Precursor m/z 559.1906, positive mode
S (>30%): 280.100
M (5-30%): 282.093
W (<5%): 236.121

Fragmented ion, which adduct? [2M+H]+
What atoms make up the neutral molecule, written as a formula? C14H17NO3S
MS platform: Bruker timsTOF Pro 2
Which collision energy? 20 eV
